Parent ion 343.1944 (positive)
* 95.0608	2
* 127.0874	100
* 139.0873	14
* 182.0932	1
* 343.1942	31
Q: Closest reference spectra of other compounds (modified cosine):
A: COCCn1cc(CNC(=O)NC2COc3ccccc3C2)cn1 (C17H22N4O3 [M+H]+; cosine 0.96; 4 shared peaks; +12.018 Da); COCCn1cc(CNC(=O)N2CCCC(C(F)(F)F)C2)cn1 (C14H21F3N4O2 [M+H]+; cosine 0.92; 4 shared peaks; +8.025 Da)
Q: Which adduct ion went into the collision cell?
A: [M+H]+
Q: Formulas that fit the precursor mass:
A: C11H30N6O2S2 (-0.1 ppm), C16H24F2N4O2 (+1.1 ppm), C20H32Cl2 (-2.9 ppm), C18H31ClN2S (-7.4 ppm), C11H22F4N8 (-9.4 ppm); 41 CHNOPSFCl formulas within 10 ppm
Q: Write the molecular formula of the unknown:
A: C16H24F2N4O2
Q: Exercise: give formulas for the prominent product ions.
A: 127.0874 C6H11N2O+
Q: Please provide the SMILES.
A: COCCn1cc(CNC(=O)NC2CCC3(CC2)CC3(F)F)cn1
Q: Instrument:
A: Bruker timsTOF Pro 2
Q: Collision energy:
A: 20 eV
Q: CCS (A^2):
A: 191.8
